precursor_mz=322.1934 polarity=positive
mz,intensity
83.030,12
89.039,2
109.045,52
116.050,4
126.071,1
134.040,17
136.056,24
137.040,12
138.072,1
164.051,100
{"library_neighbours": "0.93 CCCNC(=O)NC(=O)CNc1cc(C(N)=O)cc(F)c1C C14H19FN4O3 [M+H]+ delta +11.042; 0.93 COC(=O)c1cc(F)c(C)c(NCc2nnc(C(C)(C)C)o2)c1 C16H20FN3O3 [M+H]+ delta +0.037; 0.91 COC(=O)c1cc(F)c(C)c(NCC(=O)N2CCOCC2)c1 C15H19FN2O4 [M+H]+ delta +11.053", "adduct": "[M+H]+", "candidate_formulas": "C10H24FN9S (+0.6 ppm), C17H24FN3O2 (+2.7 ppm), C12H25ClFN7 (+5.4 ppm), C12H22F3N7 (-8.6 ppm), C22H24FN (-9.8 ppm); 19 CHNOPSFCl formulas within 10 ppm", "formula": "C17H24FN3O2", "precursor_ion": "C17H25FN3O2+", "fragments": "164.051 C9H7FNO+; 137.040 C8H6FO+; 136.056 C8H7FN+; 134.040 C8H5FN+; 116.050 C8H6N+; 109.045 C7H6F+", "smiles": "c1(C(N)=O)cc(F)c(C)c(NCC(=O)NC2CCCCCC2)c1", "instrument": "Bruker timsTOF Pro 2", "collision_energy": "60 eV", "ccs": "183.6"}
